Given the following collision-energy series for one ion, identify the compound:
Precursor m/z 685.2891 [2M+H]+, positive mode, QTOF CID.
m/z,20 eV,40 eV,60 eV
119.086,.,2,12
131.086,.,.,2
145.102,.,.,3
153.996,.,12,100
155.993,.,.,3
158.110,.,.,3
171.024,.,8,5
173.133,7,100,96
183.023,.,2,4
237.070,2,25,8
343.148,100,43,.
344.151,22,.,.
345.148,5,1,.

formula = C19H22N2O2S
smiles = Cc1cccc(C2CCCCN2C(=O)c2cc(C(N)=O)cs2)c1C
